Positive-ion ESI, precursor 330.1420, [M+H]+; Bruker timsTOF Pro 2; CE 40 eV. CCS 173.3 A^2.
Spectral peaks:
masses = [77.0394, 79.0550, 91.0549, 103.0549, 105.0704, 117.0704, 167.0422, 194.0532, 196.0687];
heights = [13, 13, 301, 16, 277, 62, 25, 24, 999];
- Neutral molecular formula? C18H17F2N3O
- Molecular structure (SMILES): c1ccc(C(CCO)N(C)c2ncnc3cc(F)c(F)cc23)cc1
